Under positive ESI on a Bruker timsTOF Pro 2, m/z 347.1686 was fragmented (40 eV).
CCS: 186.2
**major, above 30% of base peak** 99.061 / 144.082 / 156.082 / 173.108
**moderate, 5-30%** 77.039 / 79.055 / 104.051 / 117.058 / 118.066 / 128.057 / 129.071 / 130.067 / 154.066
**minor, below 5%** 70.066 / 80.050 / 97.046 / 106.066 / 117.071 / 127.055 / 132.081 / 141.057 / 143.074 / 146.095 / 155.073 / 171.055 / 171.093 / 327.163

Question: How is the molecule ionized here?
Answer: [M+H]+
Question: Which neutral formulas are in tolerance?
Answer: C18H20F2N4O (+2.3 ppm), C17H25ClF2N2O (-3.0 ppm), C16H26O8 (-4.2 ppm), C16H30Cl2F2O (-8.2 ppm); 56 CHNOPSFCl formulas within 10 ppm
Question: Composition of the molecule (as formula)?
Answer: C18H20F2N4O
Question: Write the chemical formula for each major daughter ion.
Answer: 156.082 C8H11FNO+; 144.082 C7H11FNO+; 129.071 C7H10FO+; 99.061 C6H8F+; 79.055 C6H7+
Question: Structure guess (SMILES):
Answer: O=C(C1CCCC(F)(F)C1)N1CCc2c(nnn2-c2ccccc2)C1
Question: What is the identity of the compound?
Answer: 5-(3,3-difluorocyclohexanecarbonyl)-1-phenyl-1H,4H,5H,6H,7H-[1,2,3]triazolo[4,5-c]pyridine
